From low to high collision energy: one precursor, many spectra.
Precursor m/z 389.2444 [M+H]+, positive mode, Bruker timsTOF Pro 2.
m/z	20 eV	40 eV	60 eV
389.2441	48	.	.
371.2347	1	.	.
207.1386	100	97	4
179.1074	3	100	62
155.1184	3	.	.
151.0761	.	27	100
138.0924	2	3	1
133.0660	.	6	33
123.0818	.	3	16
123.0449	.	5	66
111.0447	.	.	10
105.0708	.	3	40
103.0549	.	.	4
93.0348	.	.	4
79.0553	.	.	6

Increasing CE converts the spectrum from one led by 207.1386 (C13H19O2+) to one led by 151.0761 (C9H11O2+).
Annotate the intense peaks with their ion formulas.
207.1386 C13H19O2+, 179.1074 C11H15O2+, 151.0761 C9H11O2+, 133.0660 C9H9O+, 123.0818 C8H11O+, 105.0708 C8H9+
Best-fit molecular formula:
C22H32N2O4
Which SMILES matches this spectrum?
CCOc1ccc(C(C)(C)C(=O)NC2CCC(=O)NC23CCC3)cc1OCC
